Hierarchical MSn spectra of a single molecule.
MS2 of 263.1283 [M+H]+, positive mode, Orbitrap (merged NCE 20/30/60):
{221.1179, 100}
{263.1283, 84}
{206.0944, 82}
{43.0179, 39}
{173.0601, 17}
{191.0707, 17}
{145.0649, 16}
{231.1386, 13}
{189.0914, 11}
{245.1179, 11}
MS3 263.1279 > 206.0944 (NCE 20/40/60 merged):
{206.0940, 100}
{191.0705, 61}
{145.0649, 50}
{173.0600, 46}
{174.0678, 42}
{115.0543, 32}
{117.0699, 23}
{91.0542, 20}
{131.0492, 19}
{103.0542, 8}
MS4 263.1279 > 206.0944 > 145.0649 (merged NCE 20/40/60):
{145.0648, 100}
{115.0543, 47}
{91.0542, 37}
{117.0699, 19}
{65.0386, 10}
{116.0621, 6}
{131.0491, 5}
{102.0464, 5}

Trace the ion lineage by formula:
C15H19O4+ -(C3H5O)-> C12H14O3+ -(C2H5O2)-> C10H9O+
Identify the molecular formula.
C15H18O4
Structure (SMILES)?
COc1cc(C(C)=O)c(OC)c2c1OC(C)(C)C=C2
Identify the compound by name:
Ethanone, 1-(5,8-dimethoxy-2,2-dimethyl-2H-1-benzopyran-6-yl)-
